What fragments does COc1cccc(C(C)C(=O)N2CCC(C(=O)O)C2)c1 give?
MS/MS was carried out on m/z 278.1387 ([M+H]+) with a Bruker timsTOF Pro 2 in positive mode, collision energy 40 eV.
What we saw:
{77.0399, 6}; {79.0556, 10}; {91.0553, 3}; {98.0610, 15}; {103.0550, 14}; {105.0707, 50}; {116.0714, 7}; {120.0578, 9}; {135.0811, 100}
